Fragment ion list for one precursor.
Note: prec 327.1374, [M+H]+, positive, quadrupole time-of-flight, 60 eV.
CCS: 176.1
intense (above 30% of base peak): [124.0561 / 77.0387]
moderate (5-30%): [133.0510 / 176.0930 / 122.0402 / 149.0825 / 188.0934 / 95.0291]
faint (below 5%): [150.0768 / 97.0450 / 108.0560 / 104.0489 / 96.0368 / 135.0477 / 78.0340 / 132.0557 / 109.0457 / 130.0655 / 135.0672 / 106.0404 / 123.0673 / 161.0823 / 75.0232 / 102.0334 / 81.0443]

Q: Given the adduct [M+H]+, what is the neutral mass? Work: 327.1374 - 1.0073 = 326.1301 Da.
Mass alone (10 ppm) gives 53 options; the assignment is C16H15FN6O, error +3.0 ppm, RDBE 12.
Observed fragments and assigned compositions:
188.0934 C9H10N5+, loss of C7H6FNO
176.0930 C8H10N5+, loss of C8H6FNO
133.0510 C6H5N4+, loss of C10H11FN2O
124.0561 C7H7FN+, loss of C9H9N5O
122.0402 C7H5FN+, loss of C9H11N5O
95.0291 C6H4F+, loss of C10H12N6O
77.0387 C6H5+, loss of C10H11FN6O; phenyl
Which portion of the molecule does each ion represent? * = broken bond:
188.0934 *CCC(*)Nc1ncnc2c1cnn2C
176.0930 *CC(*)Nc1ncnc2c1cnn2C
133.0510 *c1ncnc2c1cnn2C
124.0561 *CN(*)c1ccccc1F
The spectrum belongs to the C16H15FN6O compound Cn1ncc2c(NC3CCN(c4ccccc4F)C3=O)ncnc21.
